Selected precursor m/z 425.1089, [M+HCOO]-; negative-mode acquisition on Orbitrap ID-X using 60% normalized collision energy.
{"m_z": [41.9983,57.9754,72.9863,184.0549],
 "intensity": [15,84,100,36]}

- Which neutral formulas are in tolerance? C14H22ClF5N2S (-1.4 ppm), C10H26FN4O4PS2 (-2.7 ppm), C23H16N4S (+3.0 ppm), C17H18F2N4O2S (-3.0 ppm), C15H12F4N8 (-3.7 ppm); 77 CHNOPSFCl formulas within 5 ppm
- What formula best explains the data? C17H18F2N4O2S
- Fragment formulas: 184.0549 C7H10N3OS-; 41.9983 CNO-
